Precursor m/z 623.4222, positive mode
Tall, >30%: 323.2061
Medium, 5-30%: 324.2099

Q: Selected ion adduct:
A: [2M+Na]+
Q: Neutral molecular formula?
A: C14H28N4O3
Q: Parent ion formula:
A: C28H56N8NaO6+
Q: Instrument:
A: Bruker timsTOF Pro 2
Q: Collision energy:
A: 20 eV
Q: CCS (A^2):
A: 241.4
